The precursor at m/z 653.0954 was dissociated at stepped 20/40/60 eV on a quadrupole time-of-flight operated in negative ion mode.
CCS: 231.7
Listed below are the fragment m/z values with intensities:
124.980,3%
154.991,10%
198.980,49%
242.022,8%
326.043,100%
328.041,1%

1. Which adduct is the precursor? [2M-H]-
2. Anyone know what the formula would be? C14H14ClNO6
3. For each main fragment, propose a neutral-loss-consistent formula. 326.043 C14H13ClNO6-; 242.022 C10H9ClNO4-; 154.991 C7H4ClO2-
4. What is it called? 2-[4-(7-chloro-1,3-dioxaindane-5-carbonyl)morpholin-2-yl]acetic acid
5. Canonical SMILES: O=C(O)CC1CN(C(=O)c2cc(Cl)c3c(c2)OCO3)CCO1
